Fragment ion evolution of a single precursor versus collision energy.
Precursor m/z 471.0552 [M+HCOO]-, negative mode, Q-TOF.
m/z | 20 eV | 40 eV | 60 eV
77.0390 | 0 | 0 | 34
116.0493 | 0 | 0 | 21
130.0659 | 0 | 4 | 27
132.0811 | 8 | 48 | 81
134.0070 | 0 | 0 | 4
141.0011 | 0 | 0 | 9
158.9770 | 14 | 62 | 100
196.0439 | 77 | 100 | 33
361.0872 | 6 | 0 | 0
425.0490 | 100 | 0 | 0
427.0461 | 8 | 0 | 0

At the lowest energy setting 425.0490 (C19H19Cl2N2O3S-) is the base peak; at the highest, 158.9770 (C7H5Cl2-) is.
Fragments: 425.0490 C19H19Cl2N2O3S-, 196.0439 C9H10NO2S-, 158.9770 C7H5Cl2-, 132.0811 C9H10N-, 130.0659 C9H8N-, 116.0493 C8H6N-, 77.0390 C6H5-
Formula: C19H20Cl2N2O3S
Smiles: CC(Cc1c(Cl)cccc1Cl)NC(=O)N1CCS(=O)(=O)c2ccccc2C1
Name: N-[1-(2,6-dichlorophenyl)propan-2-yl]-1,1-dioxo-2,3,4,5-tetrahydro-1lambda6,4-benzothiazepine-4-carboxamide
